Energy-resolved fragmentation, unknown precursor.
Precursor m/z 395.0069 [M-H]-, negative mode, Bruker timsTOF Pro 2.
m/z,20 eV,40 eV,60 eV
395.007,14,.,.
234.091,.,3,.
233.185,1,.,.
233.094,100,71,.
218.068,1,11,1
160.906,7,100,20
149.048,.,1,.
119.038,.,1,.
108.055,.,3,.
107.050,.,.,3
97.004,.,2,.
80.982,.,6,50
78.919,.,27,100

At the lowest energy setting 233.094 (C12H13N2O3-) is the base peak; at the highest, 78.919 (Br-) is.
Exercise: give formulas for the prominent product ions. 233.094 C12H13N2O3-; 160.906 C4H2BrS-; 80.982 C4HS-; 78.919 Br-
What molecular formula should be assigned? C16H17BrN2O3S
Proposed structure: COc1cccc(CNC(=O)C(C)NC(=O)c2ccc(Br)s2)c1
